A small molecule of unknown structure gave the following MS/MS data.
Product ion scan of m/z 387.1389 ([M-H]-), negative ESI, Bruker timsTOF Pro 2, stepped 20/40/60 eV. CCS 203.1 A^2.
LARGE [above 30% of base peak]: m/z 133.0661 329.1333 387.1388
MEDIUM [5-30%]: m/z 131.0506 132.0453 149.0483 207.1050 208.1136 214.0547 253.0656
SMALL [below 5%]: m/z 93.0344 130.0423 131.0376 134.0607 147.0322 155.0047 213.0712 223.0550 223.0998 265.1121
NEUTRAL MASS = 388.1457
PRECURSOR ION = C20H23N2O4S-
FORMULA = C20H24N2O4S
SMILES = CC(C)NS(=O)(=O)c1ccc(NC(=O)COc2ccc3c(c2)CCC3)cc1
NAME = 2-(2,3-dihydro-1H-inden-5-yloxy)-N-{4-[(propan-2-yl)sulfamoyl]phenyl}acetamide
